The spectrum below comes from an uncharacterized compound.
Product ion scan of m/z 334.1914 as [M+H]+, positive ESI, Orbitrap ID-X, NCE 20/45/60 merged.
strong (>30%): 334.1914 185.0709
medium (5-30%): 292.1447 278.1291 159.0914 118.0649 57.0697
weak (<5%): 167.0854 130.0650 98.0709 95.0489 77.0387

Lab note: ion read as [M+H]+, so M = 334.1914 - 1.0073 = 333.1841 Da.
Searched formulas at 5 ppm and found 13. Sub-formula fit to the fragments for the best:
C21H23N3O 0.0 ppm, 100%
C13H25ClFN7 -0.8 ppm, 75%
C8H22F3N9O2 -2.2 ppm, 83%
C18H24FN3O2 -3.4 ppm, 80%
Top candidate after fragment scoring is C21H23N3O at 0.0 ppm with RDBE 12.
Assigned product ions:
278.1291 C17H16N3O+, loss of butene (C4H8)
185.0709 C11H9N2O+, loss of C10H15N
159.0914 C10H11N2+, loss of C11H13NO
98.0709 C4H8N3+, loss of C17H16O
57.0697 C4H9+, loss of C17H15N3O; butyl cation
Fragments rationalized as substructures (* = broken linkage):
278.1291 *c1ccc(NC(=O)c2cnn(-c3ccccc3)c2C)cc1
185.0709 *C(=O)c1cnn(-c2ccccc2)c1C
159.0914 *c1cnn(-c2ccccc2)c1C
57.0697 *C(C)(C)C
Final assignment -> N-(4-tert-butylphenyl)-5-methyl-1-phenylpyrazole-4-carboxamide, C21H23N3O, Cc1c(C(=O)Nc2ccc(C(C)(C)C)cc2)cnn1-c1ccccc1
